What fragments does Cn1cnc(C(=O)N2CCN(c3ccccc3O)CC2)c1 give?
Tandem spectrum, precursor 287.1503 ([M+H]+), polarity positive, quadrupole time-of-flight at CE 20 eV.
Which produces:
over 30%:
287.151 152.083 109.040
5 to 30%:
269.140 244.109 200.083 178.098
CCS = 169.2
